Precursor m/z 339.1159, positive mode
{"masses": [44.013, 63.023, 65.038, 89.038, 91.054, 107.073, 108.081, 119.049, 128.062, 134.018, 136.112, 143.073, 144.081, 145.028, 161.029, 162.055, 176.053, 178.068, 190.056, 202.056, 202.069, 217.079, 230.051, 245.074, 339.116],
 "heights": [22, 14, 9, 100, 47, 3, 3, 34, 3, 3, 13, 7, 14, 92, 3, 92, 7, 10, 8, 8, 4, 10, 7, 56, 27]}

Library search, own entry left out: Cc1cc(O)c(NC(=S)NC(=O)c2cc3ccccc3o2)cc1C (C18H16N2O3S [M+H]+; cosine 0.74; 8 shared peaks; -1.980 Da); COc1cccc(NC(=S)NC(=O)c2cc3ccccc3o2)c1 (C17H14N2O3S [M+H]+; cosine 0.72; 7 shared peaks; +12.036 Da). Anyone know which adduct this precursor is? [M+H]+. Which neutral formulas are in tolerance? C11H19F5N2O2S (-0.3 ppm), C9H16F2N8O2S (+0.4 ppm), C19H18N2O2S (-0.8 ppm); 40 CHNOPSFCl formulas within 5 ppm. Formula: C19H18N2O2S. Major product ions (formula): 162.055 C9H8NO2+, 145.028 C9H5O2+, 119.049 C8H7O+, 91.054 C7H7+, 89.038 C7H5+. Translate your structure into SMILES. CCc1cccc(C)c1NC(=S)NC(=O)c1cc2ccccc2o1. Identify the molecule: N-(1-benzofuran-2-ylcarbonyl)-N'-(2-ethyl-6-methylphenyl)thiourea. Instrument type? Orbitrap ID-X, MSn scans merged into one pseudo-MS2. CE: NCE 20/30/40/45/60 merged.
